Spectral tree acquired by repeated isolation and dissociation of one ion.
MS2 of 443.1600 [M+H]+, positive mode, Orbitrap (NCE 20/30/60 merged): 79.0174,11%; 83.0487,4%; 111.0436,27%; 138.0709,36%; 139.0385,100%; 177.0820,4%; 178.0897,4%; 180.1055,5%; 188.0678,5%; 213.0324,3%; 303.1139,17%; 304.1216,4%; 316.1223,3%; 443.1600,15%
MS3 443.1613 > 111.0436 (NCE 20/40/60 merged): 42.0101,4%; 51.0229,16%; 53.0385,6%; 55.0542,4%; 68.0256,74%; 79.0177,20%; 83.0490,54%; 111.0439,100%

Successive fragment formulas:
C23H24FN2O6+ -(C17H17FN2O4)-> C6H7O2+
1. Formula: C23H23FN2O6
2. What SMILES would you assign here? COC(=O)c1ccc(COc2coc(CN3CCN(c4ccccc4F)CC3)cc2=O)o1
